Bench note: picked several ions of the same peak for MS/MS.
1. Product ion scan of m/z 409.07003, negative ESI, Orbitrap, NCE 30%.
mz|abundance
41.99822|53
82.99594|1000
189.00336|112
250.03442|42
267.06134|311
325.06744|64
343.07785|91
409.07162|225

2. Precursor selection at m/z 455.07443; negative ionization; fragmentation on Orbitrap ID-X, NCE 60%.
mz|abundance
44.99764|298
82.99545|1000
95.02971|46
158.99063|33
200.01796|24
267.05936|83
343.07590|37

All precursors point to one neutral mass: 410.0773 from 409.07003 as [M-H]-; 410.0762 from 455.07443 as [M+HCOO]-.
Molecular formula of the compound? C18H19FN2O4S2
Exercise: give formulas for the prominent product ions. from the [M-H]- precursor, 325.06744 C14H14FN2O4S-; 267.06134 C12H12FN2O2S-; 189.00336 C7H6FO3S-; 82.99594 C4H3S-; 41.99822 CNO-
Candidate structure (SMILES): COc1ccc(F)cc1S(=O)(=O)N1CC2CC1CC2NC(=O)c1cccs1
